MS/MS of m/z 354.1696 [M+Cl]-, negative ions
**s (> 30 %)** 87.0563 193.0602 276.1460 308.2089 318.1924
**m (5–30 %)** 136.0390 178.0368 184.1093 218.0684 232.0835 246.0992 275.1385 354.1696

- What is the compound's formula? C16H25N5O2
- What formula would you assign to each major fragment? 318.1924 C16H24N5O2-; 276.1460 C13H18N5O2-; 275.1385 C13H17N5O2-; 232.0835 C10H10N5O2-; 193.0602 C7H7N5O2-
- Which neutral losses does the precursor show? ClH (hydrogen chloride) to 318.1924
- SMILES: CC(C)n1c(NC2CCCCC2)nc2c1c(=O)n(C)c(=O)n2C
- Instrument: Orbitrap ID-X, MSn scans merged into one pseudo-MS2
- Which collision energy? NCE 15/20/40/60 merged
